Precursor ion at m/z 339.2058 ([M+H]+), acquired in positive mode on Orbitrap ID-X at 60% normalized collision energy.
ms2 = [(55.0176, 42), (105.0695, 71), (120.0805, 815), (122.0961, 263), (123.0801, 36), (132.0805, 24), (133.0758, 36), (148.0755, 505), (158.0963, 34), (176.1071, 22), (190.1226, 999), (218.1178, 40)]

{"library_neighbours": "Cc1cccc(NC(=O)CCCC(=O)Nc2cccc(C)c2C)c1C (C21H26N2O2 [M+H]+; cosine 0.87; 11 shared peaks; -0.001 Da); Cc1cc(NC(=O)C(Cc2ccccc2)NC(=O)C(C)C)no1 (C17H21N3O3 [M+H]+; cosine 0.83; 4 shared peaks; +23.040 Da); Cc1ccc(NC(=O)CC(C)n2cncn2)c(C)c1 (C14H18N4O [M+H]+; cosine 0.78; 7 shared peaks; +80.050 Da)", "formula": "C21H26N2O2", "precursor_ion": "C21H27N2O2+", "fragments": "190.1226 C12H16NO+; 148.0755 C9H10NO+; 122.0961 C8H12N+; 120.0805 C8H10N+; 105.0695 C8H9+", "smiles": "Cc1ccc(NC(=O)CCCC(=O)Nc2ccc(C)c(C)c2)cc1C"}
